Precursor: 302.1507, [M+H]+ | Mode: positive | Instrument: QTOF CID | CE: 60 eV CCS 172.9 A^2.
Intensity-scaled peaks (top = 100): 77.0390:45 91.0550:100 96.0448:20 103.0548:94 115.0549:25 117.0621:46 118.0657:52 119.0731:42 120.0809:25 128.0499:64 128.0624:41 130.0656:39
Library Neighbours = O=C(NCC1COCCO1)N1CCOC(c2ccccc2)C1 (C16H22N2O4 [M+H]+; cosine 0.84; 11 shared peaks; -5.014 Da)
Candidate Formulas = C9H25ClN5O2P (-0.1 ppm), C16H19N3O3 (+2.6 ppm), C9H16FN9O2 (+7.7 ppm), C11H17F2N7O (-9.4 ppm); 30 CHNOPSFCl formulas within 10 ppm
Formula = C16H19N3O3
Fragments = 128.0499 C9H6N+; 103.0548 C8H7+; 91.0550 C7H7+
Smiles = Cc1conc1CNC(=O)N1CCOC(c2ccccc2)C1
